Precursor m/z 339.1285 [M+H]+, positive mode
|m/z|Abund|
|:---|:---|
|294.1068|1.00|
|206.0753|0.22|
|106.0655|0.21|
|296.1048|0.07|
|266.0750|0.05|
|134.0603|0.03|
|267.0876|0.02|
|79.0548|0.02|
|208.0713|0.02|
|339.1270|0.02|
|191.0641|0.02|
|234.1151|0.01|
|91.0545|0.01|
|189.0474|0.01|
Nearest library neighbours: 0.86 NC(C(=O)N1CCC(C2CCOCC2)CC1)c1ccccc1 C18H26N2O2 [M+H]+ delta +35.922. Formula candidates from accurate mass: C10H22F3N2O5P (-1.8 ppm), C18H18N4OS (+3.2 ppm), C17H17F3N2O2 (-8.8 ppm), C12H23ClN4O3S (+9.7 ppm); 70 CHNOPSFCl formulas within 10 ppm. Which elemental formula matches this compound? C18H18N4OS. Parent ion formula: C18H19N4OS+. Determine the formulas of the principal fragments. 294.1068 C17H16N3S+, 266.0750 C15H12N3S+, 206.0753 C10H12N3S+, 134.0603 C8H8NO+, 106.0655 C7H8N+. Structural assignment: NC(=O)C(Nc1ncnc2sc3c(c12)CCCC3)c1ccccc1. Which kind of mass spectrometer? Bruker timsTOF Pro 2. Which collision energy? 40 eV. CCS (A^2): 180.3.
